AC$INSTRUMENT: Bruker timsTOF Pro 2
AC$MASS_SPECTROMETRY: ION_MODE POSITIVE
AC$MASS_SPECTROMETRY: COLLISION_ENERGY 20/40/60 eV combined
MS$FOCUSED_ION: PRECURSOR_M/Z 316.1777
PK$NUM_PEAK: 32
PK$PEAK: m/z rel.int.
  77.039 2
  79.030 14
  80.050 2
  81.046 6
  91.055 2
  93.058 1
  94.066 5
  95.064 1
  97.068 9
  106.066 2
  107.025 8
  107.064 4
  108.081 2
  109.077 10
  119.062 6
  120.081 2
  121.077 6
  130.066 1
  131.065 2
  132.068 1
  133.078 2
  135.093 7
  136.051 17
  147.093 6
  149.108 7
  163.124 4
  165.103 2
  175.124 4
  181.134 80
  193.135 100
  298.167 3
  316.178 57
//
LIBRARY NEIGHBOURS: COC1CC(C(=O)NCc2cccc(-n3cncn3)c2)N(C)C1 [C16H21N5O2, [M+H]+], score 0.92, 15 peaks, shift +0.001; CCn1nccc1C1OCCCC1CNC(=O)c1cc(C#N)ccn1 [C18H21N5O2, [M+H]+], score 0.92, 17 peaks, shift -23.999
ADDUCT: [M+H]+
FORMULA: C16H21N5O2
SMILES: CCn1nccc1C1OCCCC1CNC(=O)c1ccncn1
